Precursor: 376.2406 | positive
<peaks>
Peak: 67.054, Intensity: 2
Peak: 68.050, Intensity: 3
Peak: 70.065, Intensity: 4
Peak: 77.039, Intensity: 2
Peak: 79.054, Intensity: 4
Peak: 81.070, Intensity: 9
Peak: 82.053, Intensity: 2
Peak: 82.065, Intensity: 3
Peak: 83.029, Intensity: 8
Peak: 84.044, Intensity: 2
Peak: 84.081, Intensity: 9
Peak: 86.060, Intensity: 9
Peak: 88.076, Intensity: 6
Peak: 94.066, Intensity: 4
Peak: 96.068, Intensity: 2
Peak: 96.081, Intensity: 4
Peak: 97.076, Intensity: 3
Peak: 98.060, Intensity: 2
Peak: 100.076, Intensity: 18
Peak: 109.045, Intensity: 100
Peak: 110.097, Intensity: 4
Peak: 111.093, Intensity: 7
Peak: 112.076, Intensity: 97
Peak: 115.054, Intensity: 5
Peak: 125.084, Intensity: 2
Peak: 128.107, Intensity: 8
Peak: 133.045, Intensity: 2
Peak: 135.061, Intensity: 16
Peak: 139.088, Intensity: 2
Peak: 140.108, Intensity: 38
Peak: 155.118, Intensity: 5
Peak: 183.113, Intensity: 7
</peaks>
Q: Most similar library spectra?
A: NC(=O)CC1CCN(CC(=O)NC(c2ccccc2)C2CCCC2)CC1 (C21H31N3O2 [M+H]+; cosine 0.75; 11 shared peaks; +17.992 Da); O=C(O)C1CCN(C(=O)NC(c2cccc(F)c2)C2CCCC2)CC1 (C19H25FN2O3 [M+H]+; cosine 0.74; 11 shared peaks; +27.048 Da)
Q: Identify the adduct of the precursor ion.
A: [M+H]+
Q: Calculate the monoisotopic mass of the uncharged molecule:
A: 375.2322
Q: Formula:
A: C21H30FN3O2
Q: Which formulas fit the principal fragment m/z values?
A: 140.108 C8H14NO+; 112.076 C6H10NO+; 109.045 C7H6F+
Q: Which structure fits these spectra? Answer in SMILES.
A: O=C(NCC1(N2CCOCC2)CC1)NC(c1cccc(F)c1)C1CCCC1
Q: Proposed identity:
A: 1-[cyclopentyl(3-fluorophenyl)methyl]-3-{[1-(morpholin-4-yl)cyclopropyl]methyl}urea
Q: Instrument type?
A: Bruker timsTOF Pro 2
Q: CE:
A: 60 eV
Q: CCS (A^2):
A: 191.9
